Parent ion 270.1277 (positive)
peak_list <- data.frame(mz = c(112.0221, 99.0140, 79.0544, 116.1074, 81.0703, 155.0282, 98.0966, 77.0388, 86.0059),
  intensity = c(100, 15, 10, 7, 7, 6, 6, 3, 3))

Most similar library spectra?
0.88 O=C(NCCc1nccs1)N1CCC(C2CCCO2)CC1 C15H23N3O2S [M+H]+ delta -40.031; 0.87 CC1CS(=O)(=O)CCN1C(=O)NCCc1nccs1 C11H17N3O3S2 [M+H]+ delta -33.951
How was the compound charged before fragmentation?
[M+H]+
Neutral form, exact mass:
269.1198
State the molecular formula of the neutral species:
C12H19N3O2S
Write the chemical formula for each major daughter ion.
155.0282 C6H7N2OS+; 116.1074 C6H14NO+; 112.0221 C5H6NS+; 99.0140 C4H5NS+; 98.0966 C6H12N+; 81.0703 C6H9+; 79.0544 C6H7+
Molecular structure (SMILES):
C(=O)(NCCc1nccs1)N1CCCC(CO)C1
Instrument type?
Bruker timsTOF Pro 2
CE:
60 eV
CCS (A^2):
160.0
